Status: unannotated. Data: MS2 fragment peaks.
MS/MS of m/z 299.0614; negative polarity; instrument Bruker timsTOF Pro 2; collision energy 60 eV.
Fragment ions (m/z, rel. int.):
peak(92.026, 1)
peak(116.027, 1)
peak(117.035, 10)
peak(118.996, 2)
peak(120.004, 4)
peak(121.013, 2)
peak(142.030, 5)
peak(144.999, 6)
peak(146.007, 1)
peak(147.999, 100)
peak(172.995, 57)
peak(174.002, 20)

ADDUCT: [M-H]-
FORMULA: C14H12N4O2S
SMILES: Cn1cc(-c2nc(-c3ccc(O)c(C(N)=O)c3)cs2)cn1
